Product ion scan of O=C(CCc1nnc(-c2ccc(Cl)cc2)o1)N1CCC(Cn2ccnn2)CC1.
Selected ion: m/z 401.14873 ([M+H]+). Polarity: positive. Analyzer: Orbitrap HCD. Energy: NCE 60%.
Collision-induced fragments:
# +++, > 30 %
98.09637	138.99449	164.02612
# ++, 5–30 %
137.01524	138.01053	165.02147	181.01645	235.02707
